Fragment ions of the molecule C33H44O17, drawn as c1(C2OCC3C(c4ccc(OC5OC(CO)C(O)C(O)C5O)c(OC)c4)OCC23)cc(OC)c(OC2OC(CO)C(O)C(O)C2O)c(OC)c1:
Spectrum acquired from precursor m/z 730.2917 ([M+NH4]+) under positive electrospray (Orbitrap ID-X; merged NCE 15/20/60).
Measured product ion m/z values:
S (> 30 %): 235.0964, 265.1070, 371.1484. M (5–30 %): 137.0593, 145.0644, 167.0701, 173.0594, 175.0752, 187.0750, 190.0619, 205.0857, 217.0857, 353.1374, 389.1581. W (≤ 5 %): 85.0279, 107.0487, 115.0543, 117.0693, 160.0513, 180.0867.
